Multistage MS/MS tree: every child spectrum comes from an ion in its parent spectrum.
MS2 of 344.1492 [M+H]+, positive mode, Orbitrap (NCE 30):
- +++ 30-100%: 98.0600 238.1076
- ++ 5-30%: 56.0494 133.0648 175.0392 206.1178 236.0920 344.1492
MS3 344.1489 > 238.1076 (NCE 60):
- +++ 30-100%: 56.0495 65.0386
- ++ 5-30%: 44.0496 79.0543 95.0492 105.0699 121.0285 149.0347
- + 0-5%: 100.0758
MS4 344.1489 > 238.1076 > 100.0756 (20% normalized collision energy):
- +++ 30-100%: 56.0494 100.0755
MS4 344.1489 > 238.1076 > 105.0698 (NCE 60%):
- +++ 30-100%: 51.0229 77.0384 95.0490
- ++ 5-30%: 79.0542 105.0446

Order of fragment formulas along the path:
C19H22NO5+ -(C7H6O)-> C12H16NO4+ -(C7H6O3)-> C5H10NO+
C19H22NO5+ -(C7H6O)-> C12H16NO4+ -(C4H7NO4)-> C8H9+
Q: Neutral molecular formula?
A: C19H21NO5
Q: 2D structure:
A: O=C(O)c1ccc(OCC(O)CN2CCOc3ccccc3C2)cc1
